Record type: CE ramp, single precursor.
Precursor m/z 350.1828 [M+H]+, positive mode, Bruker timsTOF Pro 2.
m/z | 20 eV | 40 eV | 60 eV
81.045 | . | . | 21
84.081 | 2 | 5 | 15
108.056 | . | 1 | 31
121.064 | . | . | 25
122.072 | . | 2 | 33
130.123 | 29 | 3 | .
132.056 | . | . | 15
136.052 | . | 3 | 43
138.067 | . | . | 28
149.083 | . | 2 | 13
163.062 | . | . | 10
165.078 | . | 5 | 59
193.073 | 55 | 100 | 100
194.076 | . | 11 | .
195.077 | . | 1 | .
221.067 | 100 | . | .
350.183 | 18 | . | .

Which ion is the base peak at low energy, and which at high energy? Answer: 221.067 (C9H9N4O3+) and 193.073 (C8H9N4O2+), respectively.
Fragments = 221.067 C9H9N4O3+; 193.073 C8H9N4O2+; 165.078 C7H9N4O+; 163.062 C7H7N4O+; 149.083 C7H9N4+; 130.123 C7H16NO+; 84.081 C5H10N+
Formula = C16H23N5O4
Smiles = CCOC1CCCN(C(=O)Cn2c(=O)c3c(ncn3C)n(C)c2=O)C1
